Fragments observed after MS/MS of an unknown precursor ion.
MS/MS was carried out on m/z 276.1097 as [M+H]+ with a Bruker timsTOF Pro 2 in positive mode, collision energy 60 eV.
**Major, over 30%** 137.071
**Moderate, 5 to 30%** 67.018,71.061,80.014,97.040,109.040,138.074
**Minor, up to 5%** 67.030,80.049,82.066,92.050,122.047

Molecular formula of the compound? C12H13N5O3. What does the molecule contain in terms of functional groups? aniline nitrogen; nitro; pyridine; pyrazole. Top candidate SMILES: c1ccnc(NCc2cc3n(n2)CCCO3)c1[N+](=O)[O-].
